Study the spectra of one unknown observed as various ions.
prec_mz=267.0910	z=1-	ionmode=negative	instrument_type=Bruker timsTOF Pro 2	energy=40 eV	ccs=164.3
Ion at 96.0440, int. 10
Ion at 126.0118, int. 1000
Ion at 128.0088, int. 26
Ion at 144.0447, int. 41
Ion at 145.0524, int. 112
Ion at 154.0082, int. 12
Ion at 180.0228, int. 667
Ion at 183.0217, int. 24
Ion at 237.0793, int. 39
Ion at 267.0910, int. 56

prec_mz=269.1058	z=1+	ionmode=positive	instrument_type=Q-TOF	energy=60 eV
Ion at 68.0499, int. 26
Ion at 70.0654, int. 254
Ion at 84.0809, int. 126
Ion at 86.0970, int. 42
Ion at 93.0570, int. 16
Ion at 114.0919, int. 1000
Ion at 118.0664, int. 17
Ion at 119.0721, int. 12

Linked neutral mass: 268.0983 from 267.0910 as [M-H]-; 268.0985 from 269.1058 as [M+H]+
1. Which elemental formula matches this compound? C13H17ClN2O2
2. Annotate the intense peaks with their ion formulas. from the [M+H]+ precursor, 114.0919 C6H12NO+; 86.0970 C5H12N+; 84.0809 C5H10N+; 70.0654 C4H8N+
3. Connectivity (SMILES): c1(Cl)cccc(NC(=O)C(C)N2CCOCC2)c1
4. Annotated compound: N-(3-chlorophenyl)-2-(morpholin-4-yl)propanamide
